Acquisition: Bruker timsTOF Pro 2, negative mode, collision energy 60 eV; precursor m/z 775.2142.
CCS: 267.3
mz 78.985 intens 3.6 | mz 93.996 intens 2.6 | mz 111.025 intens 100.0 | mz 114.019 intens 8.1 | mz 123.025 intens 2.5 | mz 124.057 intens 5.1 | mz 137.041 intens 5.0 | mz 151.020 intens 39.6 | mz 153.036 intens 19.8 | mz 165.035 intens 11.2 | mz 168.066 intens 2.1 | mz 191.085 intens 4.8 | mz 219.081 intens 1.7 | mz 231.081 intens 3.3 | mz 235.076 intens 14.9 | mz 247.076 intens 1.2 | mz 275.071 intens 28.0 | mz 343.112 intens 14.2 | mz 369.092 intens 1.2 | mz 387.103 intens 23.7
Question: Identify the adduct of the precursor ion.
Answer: [2M-H]-
Question: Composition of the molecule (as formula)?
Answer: C16H21FN2O6S
Question: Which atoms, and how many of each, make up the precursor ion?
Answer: C32H41F2N4O12S2-
Question: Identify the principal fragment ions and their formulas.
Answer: 235.076 C8H15N2O4S-, 191.085 C7H15N2O2S-, 165.035 C9H6FO2-, 153.036 C8H6FO2-, 151.020 C8H4FO2-, 137.041 C8H6FO-, 124.057 C7H7FN-, 111.025 C6H4FO-
Question: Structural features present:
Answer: carboxylic acid, amide, sulfonamide, benzene ring, piperidine, aryl fluoride
Question: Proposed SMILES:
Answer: O=C(COc1ccc(F)cc1)N(CC(=O)O)C1CCN(S(C)(=O)=O)CC1
